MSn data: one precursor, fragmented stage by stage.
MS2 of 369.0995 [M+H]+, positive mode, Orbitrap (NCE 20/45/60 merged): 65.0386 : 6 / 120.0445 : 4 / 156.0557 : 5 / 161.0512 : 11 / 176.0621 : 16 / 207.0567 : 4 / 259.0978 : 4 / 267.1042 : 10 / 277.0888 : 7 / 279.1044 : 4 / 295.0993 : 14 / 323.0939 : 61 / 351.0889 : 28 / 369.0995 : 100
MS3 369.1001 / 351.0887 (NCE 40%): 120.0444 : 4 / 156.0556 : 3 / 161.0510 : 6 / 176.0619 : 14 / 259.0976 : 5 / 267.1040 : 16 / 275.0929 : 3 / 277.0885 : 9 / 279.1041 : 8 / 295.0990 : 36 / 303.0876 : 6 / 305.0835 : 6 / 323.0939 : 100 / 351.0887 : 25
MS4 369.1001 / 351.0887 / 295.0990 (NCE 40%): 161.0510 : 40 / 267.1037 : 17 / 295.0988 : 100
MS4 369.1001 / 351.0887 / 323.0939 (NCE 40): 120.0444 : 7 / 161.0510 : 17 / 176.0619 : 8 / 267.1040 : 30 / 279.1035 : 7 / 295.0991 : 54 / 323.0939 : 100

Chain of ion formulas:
C18H14FN4O4+, minus H2O gives C18H12FN4O3+, minus C2O2 gives C16H12FN4O+
C18H14FN4O4+, minus H2O gives C18H12FN4O3+, minus CO gives C17H12FN4O2+
formula: C18H13FN4O4
smiles: O=C(O)c1ccc(Nc2nc(Nc3cccc(C(=O)O)c3)ncc2F)cc1
